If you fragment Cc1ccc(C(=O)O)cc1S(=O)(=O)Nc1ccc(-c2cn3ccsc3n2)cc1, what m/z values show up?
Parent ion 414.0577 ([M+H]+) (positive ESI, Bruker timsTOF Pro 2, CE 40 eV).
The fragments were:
188.0412 (4%) | 214.0438 (5%) |
215.0518 (100%) | 217.0482 (7%) |
289.0681 (4%) | 304.0904 (11%) |
332.0843 (3%) | 396.0470 (2%) |
414.0560 (3%)
Ion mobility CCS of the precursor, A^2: 189.6
